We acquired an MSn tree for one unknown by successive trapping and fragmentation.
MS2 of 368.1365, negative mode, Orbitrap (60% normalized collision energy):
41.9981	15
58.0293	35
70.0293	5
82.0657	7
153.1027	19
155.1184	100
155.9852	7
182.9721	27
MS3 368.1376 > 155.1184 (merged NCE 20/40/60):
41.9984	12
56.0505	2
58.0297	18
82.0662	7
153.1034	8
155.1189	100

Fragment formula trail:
C17H23ClN3O4- -(C9H8ClNO3)-> C8H15N2O-
Adduct	[M-H]-
Formula	C17H24ClN3O4
Smiles	N(C(=O)N1CCCC(CNC(C)=O)C1)c1cc(OC)c(Cl)cc1OC
